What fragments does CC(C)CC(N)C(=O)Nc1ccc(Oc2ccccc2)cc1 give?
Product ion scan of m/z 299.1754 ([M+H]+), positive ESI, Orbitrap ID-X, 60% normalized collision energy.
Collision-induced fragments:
41.0384 0.09,
43.0540 0.15,
44.0493 0.58,
69.0694 0.03,
86.0959 1.00,
93.0568 0.05
